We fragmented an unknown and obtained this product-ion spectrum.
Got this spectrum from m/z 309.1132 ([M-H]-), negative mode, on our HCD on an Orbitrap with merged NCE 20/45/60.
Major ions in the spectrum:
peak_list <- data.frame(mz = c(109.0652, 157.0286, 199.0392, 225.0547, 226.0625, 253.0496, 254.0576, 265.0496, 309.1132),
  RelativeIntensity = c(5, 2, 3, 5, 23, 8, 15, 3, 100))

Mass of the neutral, [M-H]- basis: 309.1132 + 1.0073 = 310.1205 Da
Entry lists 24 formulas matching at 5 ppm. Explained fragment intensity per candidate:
C19H18O4 -0.1 ppm, 100%
C17H20F2OS +0.6 ppm, 97%
C11H20ClFN4O3 -1.0 ppm, 60%
C9H16F2N6O4 +1.2 ppm, 64%
C14H19ClN4O2 +2.7 ppm, 59%
Result: C19H18O4 explains the most MS/MS signal at -0.1 ppm, RDBE 11.
So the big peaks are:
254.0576 C15H10O4-, loss of C4H7
253.0496 C15H9O4-, loss of butene (C4H8)
226.0625 C14H10O3-, loss of C5H7O
225.0547 C14H9O3-, loss of C5H8O
Structural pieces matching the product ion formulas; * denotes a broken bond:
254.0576 *Cc1c(O)cc(-c2cc3ccc(O)cc3o2)cc1O
253.0496 *Cc1c(O)cc(-c2cc3ccc(O)cc3o2)cc1O
Structure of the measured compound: Moracin C, C19H18O4, CC(C)=CCc1c(O)cc(-c2cc3ccc(O)cc3o2)cc1O.
Other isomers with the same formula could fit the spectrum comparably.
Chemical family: Phenylpropanoids and polyketides > 2-arylbenzofuran flavonoids
Name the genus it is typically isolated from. Morus
